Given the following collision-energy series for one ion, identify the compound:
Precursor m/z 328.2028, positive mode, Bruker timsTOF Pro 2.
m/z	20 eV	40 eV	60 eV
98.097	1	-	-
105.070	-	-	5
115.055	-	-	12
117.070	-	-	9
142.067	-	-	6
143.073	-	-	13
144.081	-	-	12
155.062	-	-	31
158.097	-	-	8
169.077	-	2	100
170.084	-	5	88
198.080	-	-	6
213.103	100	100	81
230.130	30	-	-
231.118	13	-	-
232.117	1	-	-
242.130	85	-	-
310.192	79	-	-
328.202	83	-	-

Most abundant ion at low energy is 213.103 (C13H13N2O+); at high energy it is 169.077 (C11H9N2+).
ADDUCT	[M+H]+
FORMULA	C19H25N3O2
SMILES	Cc1cc(C)cc(-n2nc(C(=O)N3CCC(C)(O)CC3)cc2C)c1
